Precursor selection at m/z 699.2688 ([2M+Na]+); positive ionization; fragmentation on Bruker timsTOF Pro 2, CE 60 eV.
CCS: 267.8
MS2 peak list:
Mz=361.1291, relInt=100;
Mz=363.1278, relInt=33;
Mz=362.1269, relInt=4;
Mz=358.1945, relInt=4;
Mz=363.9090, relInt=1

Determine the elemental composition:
C17H23ClN2O3
